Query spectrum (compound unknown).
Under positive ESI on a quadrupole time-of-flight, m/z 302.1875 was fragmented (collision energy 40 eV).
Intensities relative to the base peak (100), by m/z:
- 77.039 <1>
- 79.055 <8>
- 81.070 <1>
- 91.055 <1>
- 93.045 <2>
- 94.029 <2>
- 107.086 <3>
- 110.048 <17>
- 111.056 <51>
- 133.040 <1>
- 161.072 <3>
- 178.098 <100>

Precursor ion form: [M+H]+. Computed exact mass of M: 301.1790. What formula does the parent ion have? C17H24N3O2+. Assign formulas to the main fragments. 178.098 C9H12N3O+; 161.072 C9H9N2O+; 111.056 C5H7N2O+; 110.048 C5H6N2O+; 79.055 C6H7+. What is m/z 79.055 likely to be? C6H7+. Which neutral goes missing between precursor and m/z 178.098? C8H12O. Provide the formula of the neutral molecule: C17H23N3O2. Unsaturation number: 8. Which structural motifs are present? amide; nitrile; pyridine. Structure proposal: N#CCCCOc1cccnc1NC(=O)CCC1CCCC1.
